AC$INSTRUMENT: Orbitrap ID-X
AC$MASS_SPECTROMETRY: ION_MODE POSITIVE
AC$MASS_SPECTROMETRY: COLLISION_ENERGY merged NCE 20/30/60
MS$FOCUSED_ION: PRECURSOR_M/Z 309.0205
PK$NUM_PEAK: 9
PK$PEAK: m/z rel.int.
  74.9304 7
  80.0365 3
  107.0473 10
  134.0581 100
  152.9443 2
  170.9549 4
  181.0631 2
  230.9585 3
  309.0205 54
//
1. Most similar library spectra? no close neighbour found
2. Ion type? [M+H]+
3. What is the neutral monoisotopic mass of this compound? 308.0135
4. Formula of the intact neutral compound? C12H9ClN4O2S
5. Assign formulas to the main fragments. 134.0581 C6H6N4+
6. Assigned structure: O=S(=O)(Nc1cccn2ncnc12)c1ccccc1Cl
